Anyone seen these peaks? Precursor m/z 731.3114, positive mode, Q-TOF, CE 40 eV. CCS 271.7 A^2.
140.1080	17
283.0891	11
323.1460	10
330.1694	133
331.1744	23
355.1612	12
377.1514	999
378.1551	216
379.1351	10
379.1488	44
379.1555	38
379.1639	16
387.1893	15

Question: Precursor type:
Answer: [2M+Na]+
Question: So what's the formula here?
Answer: C17H26N2O4S
Question: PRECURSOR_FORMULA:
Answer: C34H52N4NaO8S2+
Question: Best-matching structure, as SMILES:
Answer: COC1(CC(=O)Nc2ccc(S(=O)(=O)N(C)C(C)C)cc2)CCC1
